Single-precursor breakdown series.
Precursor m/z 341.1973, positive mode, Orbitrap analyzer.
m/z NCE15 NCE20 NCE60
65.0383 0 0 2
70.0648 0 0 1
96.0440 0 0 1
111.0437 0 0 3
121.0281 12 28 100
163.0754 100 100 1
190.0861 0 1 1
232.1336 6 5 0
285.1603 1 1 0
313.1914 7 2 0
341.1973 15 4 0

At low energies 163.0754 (C10H11O2+) dominates the spectrum; 121.0281 (C7H5O2+) does so at high energies.
1. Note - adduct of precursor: [M+H]+
2. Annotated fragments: 163.0754 C10H11O2+, 121.0281 C7H5O2+
3. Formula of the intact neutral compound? C19H24N4O2
4. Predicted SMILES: CC(C)Oc1ccc(C(=O)N2CCC(n3cc(C4CC4)nn3)C2)cc1
